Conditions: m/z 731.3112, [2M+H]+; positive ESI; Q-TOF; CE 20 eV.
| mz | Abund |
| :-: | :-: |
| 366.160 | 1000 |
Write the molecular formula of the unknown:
C16H23N5O3S
How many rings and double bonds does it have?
8
